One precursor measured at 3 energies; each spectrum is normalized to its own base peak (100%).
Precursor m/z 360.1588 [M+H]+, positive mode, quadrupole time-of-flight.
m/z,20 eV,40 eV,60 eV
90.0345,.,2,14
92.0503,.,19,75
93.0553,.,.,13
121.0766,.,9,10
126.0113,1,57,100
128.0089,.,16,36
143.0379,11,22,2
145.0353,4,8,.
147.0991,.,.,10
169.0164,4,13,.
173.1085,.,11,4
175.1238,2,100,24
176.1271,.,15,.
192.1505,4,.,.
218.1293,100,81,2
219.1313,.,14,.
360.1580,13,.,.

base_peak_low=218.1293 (C12H16N3O+); base_peak_high=126.0113 (C6H5ClN+)
Question: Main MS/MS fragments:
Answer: 218.1293 C12H16N3O+; 175.1238 C11H15N2+; 169.0164 C7H6ClN2O+; 143.0379 C6H8ClN2+; 126.0113 C6H5ClN+; 121.0766 C7H9N2+; 92.0503 C6H6N+; 90.0345 C6H4N+
Question: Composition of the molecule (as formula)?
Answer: C18H22ClN5O
Question: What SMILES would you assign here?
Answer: C(=O)(NCc1ccc(Cl)cn1)NC1CCN(Cc2ccncc2)CC1
